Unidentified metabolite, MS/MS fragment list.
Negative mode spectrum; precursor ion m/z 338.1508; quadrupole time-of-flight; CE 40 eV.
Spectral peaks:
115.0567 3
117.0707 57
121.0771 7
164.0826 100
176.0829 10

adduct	[M-H]-
formula	C19H21N3O3
smiles	C(=O)(c1n[nH]c2c1CCCC2)N1CC(C(=O)O)C(c2ccccc2)C1
